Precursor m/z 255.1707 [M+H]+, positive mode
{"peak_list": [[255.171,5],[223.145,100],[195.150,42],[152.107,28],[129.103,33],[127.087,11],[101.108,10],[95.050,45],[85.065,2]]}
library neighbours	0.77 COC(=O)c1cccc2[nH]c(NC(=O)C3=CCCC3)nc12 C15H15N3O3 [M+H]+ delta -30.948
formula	C13H22N2O3
fragments	223.145 C12H19N2O2+; 195.150 C11H19N2O+; 152.107 C9H14NO+; 129.103 C6H13N2O+; 95.050 C6H7O+
neutral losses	CH4O (methanol) to 223.145
rdbe	4
smiles	COC1(CC(=O)N2CCCNC(=O)C2C)CCC1
instrument	Bruker timsTOF Pro 2
collision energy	20 eV
ccs	153.7
